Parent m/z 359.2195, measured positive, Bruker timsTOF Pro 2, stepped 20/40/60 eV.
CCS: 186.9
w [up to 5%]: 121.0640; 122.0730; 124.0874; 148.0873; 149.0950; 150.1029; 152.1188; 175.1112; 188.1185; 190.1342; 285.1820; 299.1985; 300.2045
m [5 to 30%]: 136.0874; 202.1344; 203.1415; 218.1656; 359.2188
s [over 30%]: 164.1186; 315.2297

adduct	[M+H]+
neutral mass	358.2117
precursor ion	C18H27N6O2+
fragments	315.2297 C17H27N6+; 218.1656 C13H20N3+; 202.1344 C12H16N3+; 164.1186 C9H14N3+; 136.0874 C7H10N3+
neutral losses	CO2 (carbon dioxide) to 315.2297
formula	C18H26N6O2
rdbe	9
groups	carboxylic acid, aniline nitrogen, piperidine, pyrimidine
smiles	CCn1cnnc1C1CCCN(c2cc(C(C)(C)C)nc(C(=O)O)n2)C1
